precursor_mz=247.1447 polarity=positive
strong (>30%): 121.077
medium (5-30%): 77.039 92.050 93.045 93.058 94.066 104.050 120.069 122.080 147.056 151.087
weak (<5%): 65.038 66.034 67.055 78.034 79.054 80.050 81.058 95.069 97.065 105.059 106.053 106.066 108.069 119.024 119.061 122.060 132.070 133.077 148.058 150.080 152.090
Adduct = [M+H]+
Neutral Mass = 246.1368
Formula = C14H18N2O2
Fragments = 151.087 C8H11N2O+, 147.056 C8H7N2O+, 121.077 C7H9N2+, 120.069 C7H8N2+, 104.050 C7H6N+, 94.066 C6H8N+, 93.058 C6H7N+, 77.039 C6H5+
Rdbe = 7
Smiles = C1(C(=O)Nc2cnc3c(c2)COCC3)CC1(C)C
Instrument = Bruker timsTOF Pro 2
Collision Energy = 60 eV
Ccs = 163.4
